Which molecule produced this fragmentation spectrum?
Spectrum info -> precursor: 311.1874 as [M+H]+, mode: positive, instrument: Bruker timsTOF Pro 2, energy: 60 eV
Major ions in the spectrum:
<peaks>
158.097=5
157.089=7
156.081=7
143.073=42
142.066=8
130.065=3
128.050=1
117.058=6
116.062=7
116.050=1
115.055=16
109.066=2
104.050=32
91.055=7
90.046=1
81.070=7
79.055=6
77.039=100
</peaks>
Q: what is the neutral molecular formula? C18H22N4O
Canonical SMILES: CC(C)(NC(=O)C1C2CCCC21)c1cn(-c2ccccc2)nn1
